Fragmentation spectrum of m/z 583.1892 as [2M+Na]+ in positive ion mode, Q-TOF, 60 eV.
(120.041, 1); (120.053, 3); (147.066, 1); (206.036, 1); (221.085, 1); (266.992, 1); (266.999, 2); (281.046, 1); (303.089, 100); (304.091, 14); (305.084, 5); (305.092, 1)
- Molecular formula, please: C12H16N4O2S
- Moieties: amide; lactam; thioether; pyrazole
- What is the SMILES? C1(=O)CCC2(C)SCC(C(=O)NCc3cc[nH]n3)N12
- Which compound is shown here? 7a-methyl-5-oxo-N-[(1H-pyrazol-3-yl)methyl]-hexahydropyrrolo[2,1-b][1,3]thiazole-3-carboxamide
